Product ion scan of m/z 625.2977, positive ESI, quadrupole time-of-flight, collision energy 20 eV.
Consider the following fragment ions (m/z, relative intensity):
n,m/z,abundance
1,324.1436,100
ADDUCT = [2M+Na]+
FORMULA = C15H19N5O2
RDBE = 9
